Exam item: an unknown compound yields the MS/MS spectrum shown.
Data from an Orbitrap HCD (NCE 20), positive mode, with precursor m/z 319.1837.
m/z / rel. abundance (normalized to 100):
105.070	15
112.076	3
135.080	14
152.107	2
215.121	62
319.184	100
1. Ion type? [M+H]+
2. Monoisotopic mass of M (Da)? 318.1766
3. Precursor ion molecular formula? C18H27N2OS+
4. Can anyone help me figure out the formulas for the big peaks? 215.121 C10H19N2OS+, 135.080 C9H11O+, 105.070 C8H9+
5. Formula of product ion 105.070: C8H9+
6. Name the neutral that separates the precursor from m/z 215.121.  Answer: C8H8
7. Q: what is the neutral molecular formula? C18H26N2OS
8. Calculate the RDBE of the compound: 7
9. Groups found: amide; tertiary amine; thioether; benzene ring; piperidine
10. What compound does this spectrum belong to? 4-[1-(1-phenylethyl)piperidine-3-carbonyl]thiomorpholine
11. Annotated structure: C1CC(C(=O)N2CCSCC2)CN(C(C)c2ccccc2)C1
